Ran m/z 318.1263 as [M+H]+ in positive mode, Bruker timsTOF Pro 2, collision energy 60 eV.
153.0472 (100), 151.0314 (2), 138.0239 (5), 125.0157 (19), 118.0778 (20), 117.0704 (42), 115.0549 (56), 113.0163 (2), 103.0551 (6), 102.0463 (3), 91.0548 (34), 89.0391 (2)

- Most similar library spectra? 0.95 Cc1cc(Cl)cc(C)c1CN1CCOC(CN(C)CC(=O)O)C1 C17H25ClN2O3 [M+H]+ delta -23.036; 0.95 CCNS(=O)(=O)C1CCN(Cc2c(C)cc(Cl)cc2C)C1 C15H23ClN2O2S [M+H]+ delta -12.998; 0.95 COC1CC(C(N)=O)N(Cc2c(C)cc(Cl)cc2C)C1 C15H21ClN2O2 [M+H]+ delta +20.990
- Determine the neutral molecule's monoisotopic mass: 317.1183
- Formula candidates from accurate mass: C15H21ClFNO3 (-1.2 ppm), C18H20ClNO2 (+2.4 ppm), C8H21ClFN7OS (-3.3 ppm), C14H18F3N3S (+5.3 ppm), C19H15N3O2 (+8.2 ppm); 49 CHNOPSFCl formulas within 10 ppm
- Formula: C18H20ClNO2
- Composition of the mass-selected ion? C18H21ClNO2+
- Exercise: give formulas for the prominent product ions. 153.0472 C9H10Cl+, 117.0704 C9H9+, 115.0549 C9H7+
- Key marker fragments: 125.0157 = chlorobenzyl; 91.0548 = benzyl/tropylium
- What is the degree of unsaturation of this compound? 9
- Connectivity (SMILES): Cc1cc(Cl)cc(C)c1CNC(Cc1ccccc1)C(=O)O
